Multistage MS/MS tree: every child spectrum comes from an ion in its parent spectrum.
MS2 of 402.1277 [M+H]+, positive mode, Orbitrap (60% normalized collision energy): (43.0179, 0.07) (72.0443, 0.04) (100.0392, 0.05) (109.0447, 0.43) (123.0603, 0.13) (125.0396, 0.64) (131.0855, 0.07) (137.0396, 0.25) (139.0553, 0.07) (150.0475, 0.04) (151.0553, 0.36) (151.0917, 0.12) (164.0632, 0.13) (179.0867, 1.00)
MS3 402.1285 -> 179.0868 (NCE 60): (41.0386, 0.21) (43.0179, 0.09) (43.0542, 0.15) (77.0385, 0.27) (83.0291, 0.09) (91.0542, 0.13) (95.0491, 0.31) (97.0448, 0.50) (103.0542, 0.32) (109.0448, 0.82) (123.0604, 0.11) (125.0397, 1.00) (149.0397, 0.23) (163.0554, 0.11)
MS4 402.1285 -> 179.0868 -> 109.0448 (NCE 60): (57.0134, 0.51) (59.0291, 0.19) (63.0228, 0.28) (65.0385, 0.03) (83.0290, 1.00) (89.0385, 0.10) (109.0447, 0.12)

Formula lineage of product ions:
C20H21FN3O3S+ -(C9H9N3O2S)-> C11H12FO+ -(C4H6O)-> C7H6F+
{"formula": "C20H20FN3O3S", "smiles": "CC1(C)CC(NC(=O)CCc2nc(-c3cccs3)no2)c2ccc(F)cc2O1"}
